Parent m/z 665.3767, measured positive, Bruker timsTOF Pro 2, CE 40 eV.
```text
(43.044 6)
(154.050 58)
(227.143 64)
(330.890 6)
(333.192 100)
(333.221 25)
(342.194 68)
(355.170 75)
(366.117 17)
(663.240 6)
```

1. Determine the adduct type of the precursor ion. [2M+H]+
2. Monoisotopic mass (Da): 332.1848
3. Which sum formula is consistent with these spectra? C17H24N4O3
4. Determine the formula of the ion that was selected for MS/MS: C34H49N8O6+
5. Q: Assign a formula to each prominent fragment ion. 333.192 C17H25N4O3+; 154.050 C7H8NO3+; 43.044 C2H5N+
6. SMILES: O=C(CCN1C(=O)CCC1=O)Nc1cc(CC2CCCCC2)n[nH]1
